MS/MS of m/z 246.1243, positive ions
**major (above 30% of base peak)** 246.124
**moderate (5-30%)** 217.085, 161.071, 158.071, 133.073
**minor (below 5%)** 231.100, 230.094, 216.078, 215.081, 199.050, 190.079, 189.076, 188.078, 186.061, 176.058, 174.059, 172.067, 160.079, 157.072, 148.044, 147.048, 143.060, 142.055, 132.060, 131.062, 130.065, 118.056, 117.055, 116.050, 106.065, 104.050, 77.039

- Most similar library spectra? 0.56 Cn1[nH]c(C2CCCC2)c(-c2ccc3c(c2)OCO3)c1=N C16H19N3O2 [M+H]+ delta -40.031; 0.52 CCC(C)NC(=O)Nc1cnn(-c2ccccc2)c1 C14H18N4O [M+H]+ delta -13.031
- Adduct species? [M+H]+
- Monoisotopic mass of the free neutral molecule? 245.1164
- Molecular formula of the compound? C13H15N3O2
- Top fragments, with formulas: 217.085 C11H11N3O2+, 216.078 C11H10N3O2+, 158.071 C9H8N3+, 77.039 C6H5+
- Give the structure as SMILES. CCc1[nH]n(C)c(=N)c1-c1ccc2c(c1)OCO2
- Instrument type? Bruker timsTOF Pro 2
- CE: stepped 20/40/60 eV
- CCS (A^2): 157.9
